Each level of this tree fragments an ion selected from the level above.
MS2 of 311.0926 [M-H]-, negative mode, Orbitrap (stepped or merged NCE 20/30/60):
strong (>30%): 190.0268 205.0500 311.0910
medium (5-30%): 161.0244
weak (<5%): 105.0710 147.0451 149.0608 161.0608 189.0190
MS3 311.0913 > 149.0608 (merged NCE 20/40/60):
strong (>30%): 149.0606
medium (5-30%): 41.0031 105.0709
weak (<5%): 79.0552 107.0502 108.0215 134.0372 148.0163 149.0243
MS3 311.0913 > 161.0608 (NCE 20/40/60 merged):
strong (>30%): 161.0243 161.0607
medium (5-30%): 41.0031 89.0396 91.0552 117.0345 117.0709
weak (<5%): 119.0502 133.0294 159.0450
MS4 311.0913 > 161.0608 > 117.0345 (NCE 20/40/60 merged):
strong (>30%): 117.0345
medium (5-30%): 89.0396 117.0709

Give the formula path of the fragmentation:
C18H15O5- -(C9H6O3)-> C9H9O2-
C18H15O5- -(C8H6O3)-> C10H9O2- -(C2H4O)-> C8H5O-
{"formula": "C18H16O5", "class": "Methoxyphenols", "name": "Puerol B", "smiles": "COc1ccc(C2=CC(=O)OC2Cc2ccc(O)cc2)c(O)c1"}
